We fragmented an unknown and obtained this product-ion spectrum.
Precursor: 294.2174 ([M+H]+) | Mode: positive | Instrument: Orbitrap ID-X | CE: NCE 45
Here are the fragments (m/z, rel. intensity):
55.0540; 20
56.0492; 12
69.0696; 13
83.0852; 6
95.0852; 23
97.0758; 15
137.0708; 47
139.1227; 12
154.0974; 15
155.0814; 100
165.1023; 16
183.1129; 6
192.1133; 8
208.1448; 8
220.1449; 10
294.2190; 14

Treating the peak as [M+H]+ leaves a neutral of 294.2174 - 1.0073 = 293.2101 Da.
Formula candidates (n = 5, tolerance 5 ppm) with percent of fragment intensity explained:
C16H27N3O2 -0.7 ppm, 100%
C11H28ClN7 +2.2 ppm, 79%
C9H27N9S -3.0 ppm, 34%
C9H24FN9O +4.6 ppm, 41%
m/z 154.0974: C7H12N3O+ (C16H27N3O2); unassigned (C11H28ClN7).
The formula C16H27N3O2 best accounts for the observed fragments, at -0.7 ppm and RDBE 5.
MS2 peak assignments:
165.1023 C9H13N2O+, loss of C7H15NO
154.0974 C7H12N3O+, loss of C9H16O
137.0708 C7H9N2O+, loss of C9H19NO
97.0758 C5H9N2+, loss of C11H19NO2
95.0852 C7H11+, loss of C9H17N3O2
69.0696 C5H9+, loss of C11H19N3O2
55.0540 C4H7+, loss of C12H21N3O2
Each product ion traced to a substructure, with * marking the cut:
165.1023 *C(=O)c1cc(C(C)C)nn1CC
154.0974 *NC(=O)c1cc(C(C)C)nn1*
137.0708 *C(=O)c1cc(C(C)C)nn1*
97.0758 *c1cc(*)n(CC)n1
Final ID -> CCn1nc(C(C)C)cc1C(=O)NC1CCOC(C)(C)C1 | C16H27N3O2
Closely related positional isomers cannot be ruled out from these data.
